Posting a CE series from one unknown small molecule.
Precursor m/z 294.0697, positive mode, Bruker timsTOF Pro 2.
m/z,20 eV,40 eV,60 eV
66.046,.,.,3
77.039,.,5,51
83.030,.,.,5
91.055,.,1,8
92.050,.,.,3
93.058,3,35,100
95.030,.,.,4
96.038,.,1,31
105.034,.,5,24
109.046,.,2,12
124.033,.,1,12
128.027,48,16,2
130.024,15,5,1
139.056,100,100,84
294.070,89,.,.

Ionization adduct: [M+H]+. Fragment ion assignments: 139.056 C8H8FO+, 109.046 C7H6F+, 96.038 C6H5F+, 77.039 C6H5+. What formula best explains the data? C15H13ClFNO2. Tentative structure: COc1ccc(CC(=O)Nc2cccc(Cl)c2)cc1F. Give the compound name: N-(3-chlorophenyl)-2-(3-fluoro-4-methoxyphenyl)acetamide.
